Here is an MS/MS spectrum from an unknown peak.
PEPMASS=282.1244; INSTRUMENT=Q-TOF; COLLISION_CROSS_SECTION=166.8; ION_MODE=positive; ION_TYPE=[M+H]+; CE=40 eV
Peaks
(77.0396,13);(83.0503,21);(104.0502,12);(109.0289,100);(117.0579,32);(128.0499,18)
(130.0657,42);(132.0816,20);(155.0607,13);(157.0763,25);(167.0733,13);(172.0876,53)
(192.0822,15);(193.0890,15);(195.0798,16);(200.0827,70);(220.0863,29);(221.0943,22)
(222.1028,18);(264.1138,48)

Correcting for [M+H]+, the parent compound comes out at 282.1244 - 1.0073 = 281.1171 Da.
Neutral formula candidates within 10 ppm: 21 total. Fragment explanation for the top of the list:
C8H17ClFN7O +1.5 ppm, 88%
C7H17FN7O2P +2.1 ppm, 93%
C16H15N3O2 +2.5 ppm, 100%
C9H12FN9O +8.0 ppm, 83%
Given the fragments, C16H15N3O2 is the most plausible formula (+2.5 ppm; RDBE 11).
Annotated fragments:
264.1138 C16H14N3O+, loss of water (H2O)
220.0863 C14H10N3+, loss of C2H6O2
200.0827 C11H10N3O+, loss of C5H6O
172.0876 C10H10N3+, loss of C6H6O2
109.0289 C6H5O2+, loss of C10H11N3
Bond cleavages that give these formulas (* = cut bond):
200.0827 *C(=O)Nc1nn(-c2ccccc2)cc1C
172.0876 *Nc1nn(-c2ccccc2)cc1C
109.0289 *C(=O)c1ccc(C)o1
Taken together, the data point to Cc1ccc(C(=O)Nc2nn(-c3ccccc3)cc2C)o1 (C16H15N3O2).
